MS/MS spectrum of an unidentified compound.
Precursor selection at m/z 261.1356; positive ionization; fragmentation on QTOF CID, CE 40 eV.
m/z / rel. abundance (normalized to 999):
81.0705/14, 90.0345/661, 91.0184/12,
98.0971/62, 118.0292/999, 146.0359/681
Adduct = [M+H]+
Formula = C13H16N4O2
Smiles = CCC1(O)CCN(C(=O)c2ccc3[nH]nnc3c2)C1
